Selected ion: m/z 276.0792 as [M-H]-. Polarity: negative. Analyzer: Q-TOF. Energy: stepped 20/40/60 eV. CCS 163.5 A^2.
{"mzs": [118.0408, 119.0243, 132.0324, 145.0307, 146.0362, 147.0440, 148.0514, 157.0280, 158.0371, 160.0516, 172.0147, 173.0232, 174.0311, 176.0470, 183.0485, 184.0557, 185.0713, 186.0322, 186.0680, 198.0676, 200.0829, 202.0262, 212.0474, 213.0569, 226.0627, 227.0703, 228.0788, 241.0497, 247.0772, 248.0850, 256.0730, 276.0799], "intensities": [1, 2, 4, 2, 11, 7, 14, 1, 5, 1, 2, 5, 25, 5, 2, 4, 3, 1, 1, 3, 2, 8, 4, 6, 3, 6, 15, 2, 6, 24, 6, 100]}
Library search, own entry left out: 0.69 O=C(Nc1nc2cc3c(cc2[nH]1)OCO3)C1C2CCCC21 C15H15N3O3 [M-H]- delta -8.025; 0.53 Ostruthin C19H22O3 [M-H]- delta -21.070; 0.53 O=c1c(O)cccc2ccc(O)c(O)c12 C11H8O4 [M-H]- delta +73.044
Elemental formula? C13H12FN3O3
Formula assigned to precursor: C13H11FN3O3-
Interpreted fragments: 248.0850 C12H11FN3O2-, 202.0262 C9H4N3O3-, 174.0311 C8H4N3O2-, 148.0514 C7H6N3O-, 146.0362 C7H4N3O-
Which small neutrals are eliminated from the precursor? CO (carbon monoxide) to 248.0850
Substructure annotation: amide, benzene ring, imidazole
Elucidated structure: CC1(C(=O)Nc2nc3cc4c(cc3[nH]2)OCO4)CC1F
